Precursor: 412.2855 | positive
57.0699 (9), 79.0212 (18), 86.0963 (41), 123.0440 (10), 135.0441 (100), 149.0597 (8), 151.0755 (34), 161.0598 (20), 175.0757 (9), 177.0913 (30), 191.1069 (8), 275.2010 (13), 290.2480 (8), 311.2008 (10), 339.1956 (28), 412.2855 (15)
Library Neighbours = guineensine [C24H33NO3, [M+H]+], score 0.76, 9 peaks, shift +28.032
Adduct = [M+H]+
Neutral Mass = 411.2773
Candidate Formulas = C19H37N7OS (+0.5 ppm), C17H39FN5O3P (+1.9 ppm), C26H37NO3 (+2.1 ppm), C20H39F2NO5 (-3.4 ppm), C18H41N3O5S (+3.7 ppm); 18 CHNOPSFCl formulas within 5 ppm
Formula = C26H37NO3
Fragments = 177.0913 C11H13O2+; 135.0441 C8H7O2+; 86.0963 C5H12N+
Class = Organoheterocyclic compounds / Benzodioxoles
Smiles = CC(C)CNC(=O)C=CC=CCCCCCCCCC=Cc1ccc2c(c1)OCO2
Name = Brachystamide b
Instrument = Orbitrap ID-X
Collision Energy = 30% (normalized)
